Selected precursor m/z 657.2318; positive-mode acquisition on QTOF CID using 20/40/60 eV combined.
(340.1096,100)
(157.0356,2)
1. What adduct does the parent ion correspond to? [2M+Na]+
2. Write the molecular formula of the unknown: C16H19N3O2S
